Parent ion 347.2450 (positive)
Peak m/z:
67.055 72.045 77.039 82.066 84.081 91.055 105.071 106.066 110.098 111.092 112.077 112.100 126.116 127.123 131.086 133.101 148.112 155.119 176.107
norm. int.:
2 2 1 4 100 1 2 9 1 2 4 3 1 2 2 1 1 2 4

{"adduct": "[M+H]+", "candidate_formulas": "C19H30N4O2 (+2.4 ppm), C14H30F4N4O (+6.2 ppm), C18H34O6 (+6.3 ppm), C12H27FN10O (+6.9 ppm); 16 CHNOPSFCl formulas within 10 ppm", "formula": "C19H30N4O2", "precursor_ion": "C19H31N4O2+", "groups": "amide; tertiary amine; urea; benzene ring; piperidine", "smiles": "CC(C)C(=O)Nc1cccc(CNC(=O)N2CCCC(N(C)C)C2)c1", "instrument": "Bruker timsTOF Pro 2", "collision_energy": "60 eV", "ccs": "179.6"}
